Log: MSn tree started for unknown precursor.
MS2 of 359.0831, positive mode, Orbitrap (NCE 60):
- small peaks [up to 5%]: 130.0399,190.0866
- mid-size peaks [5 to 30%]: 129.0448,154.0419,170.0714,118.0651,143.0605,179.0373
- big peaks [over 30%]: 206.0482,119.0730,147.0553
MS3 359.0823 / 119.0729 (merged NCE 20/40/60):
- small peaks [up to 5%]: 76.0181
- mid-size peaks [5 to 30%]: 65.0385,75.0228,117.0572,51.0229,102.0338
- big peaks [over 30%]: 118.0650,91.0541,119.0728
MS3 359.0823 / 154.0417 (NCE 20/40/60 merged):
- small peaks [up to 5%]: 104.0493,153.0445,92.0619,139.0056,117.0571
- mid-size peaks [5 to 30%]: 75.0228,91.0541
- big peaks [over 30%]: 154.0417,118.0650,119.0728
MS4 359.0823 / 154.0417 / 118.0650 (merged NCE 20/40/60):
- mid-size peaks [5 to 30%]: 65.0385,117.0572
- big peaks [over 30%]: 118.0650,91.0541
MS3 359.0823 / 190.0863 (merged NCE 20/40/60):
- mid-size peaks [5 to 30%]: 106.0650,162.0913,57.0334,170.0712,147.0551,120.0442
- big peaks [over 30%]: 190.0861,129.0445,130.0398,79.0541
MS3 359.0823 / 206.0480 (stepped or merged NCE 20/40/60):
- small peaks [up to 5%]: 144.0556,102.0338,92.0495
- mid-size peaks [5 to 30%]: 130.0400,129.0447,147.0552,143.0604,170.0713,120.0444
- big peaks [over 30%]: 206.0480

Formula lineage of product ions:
C18H17Cl2N4+, minus C10H8Cl2N3 gives C8H9N+
C18H17Cl2N4+, minus C10H8ClN3 gives C8H9ClN+, minus ClH gives C8H8N+
C18H17Cl2N4+, minus C8H8ClN gives C10H9ClN3+
{"adduct": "[M+H]+", "formula": "C18H16Cl2N4", "smiles": "Clc1ccc(N2CCN(c3nc4ccccc4nc3Cl)CC2)cc1"}
